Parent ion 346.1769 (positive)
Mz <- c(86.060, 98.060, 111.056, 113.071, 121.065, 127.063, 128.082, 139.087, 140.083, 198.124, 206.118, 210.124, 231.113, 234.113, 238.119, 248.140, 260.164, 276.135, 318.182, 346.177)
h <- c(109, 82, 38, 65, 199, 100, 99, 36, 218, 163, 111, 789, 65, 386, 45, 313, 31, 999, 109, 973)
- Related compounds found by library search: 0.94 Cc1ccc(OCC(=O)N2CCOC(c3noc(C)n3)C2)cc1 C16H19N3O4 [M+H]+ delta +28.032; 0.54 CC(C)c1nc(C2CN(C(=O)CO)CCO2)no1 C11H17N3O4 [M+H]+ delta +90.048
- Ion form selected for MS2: [M+H]+
- Best-fit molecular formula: C18H23N3O4
- Label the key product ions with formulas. 276.135 C14H18N3O3+; 234.113 C13H16NO3+; 210.124 C10H16N3O2+; 140.083 C6H10N3O+; 121.065 C8H9O+
- Substructures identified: amide; benzene ring; morpholine
- Give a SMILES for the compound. Cc1ccc(OCC(=O)N2CCOC(c3noc(C(C)C)n3)C2)cc1
- MS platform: Bruker timsTOF Pro 2
- Collision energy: 20 eV
- Collision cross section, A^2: 184.8
